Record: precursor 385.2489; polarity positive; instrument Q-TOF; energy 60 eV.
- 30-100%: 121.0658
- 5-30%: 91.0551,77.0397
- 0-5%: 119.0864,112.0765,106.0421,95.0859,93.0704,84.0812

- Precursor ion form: [M+H]+
- Provide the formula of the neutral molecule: C23H32N2O3
- Write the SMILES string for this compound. COc1ccc(CNC(=O)C2CCN(C(=O)C3CC3C3CCCC3)CC2)cc1
